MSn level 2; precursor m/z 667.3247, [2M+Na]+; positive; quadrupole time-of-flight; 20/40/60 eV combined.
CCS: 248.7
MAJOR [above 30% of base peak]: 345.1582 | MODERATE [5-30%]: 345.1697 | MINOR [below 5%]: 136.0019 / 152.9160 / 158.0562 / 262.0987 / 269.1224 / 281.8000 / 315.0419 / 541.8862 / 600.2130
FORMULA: C17H23FN2O3
